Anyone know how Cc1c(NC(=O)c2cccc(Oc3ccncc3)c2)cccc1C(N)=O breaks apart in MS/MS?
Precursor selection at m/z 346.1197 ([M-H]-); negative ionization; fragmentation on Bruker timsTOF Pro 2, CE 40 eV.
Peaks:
94.030, 1000 "C5H4NO-"
170.060, 70 "C11H8NO-"
175.051, 219 "C9H7N2O2-"
328.106, 47
